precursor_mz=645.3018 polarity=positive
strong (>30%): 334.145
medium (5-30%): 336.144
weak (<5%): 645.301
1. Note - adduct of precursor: [2M+Na]+
2. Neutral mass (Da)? 311.1555
3. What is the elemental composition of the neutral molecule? C16H25NO3S
4. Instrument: Bruker timsTOF Pro 2
5. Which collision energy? 20/40/60 eV combined
6. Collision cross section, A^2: 257.9
